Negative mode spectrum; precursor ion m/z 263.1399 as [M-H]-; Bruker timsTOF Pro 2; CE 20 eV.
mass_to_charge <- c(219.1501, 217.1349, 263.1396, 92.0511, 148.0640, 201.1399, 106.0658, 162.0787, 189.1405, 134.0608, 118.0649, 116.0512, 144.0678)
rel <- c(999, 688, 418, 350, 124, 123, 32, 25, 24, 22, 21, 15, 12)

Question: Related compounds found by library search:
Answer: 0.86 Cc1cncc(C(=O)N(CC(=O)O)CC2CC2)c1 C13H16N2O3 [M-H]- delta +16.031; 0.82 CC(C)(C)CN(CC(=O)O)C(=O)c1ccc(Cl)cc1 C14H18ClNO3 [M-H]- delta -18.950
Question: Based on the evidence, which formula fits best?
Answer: C14H20N2O3
Question: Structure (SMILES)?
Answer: Cc1ccc(C(=O)N(CC(=O)O)CC(C)(C)C)cn1
